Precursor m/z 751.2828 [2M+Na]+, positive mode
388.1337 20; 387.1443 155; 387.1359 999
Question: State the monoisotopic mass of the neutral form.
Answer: 364.1459
Question: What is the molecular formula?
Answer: C16H18F2N6O2
Question: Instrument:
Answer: Bruker timsTOF Pro 2
Question: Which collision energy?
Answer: 20 eV
Question: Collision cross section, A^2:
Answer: 263.7
